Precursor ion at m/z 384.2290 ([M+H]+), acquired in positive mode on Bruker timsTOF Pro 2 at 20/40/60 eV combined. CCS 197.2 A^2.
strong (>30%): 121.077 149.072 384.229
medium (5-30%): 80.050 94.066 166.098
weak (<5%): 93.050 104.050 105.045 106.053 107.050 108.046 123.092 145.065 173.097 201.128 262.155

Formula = C22H29N3O3
Smiles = CCOc1ccc(C2(CNC(=O)c3cn(C)nc3C3CC3)CCOCC2)cc1
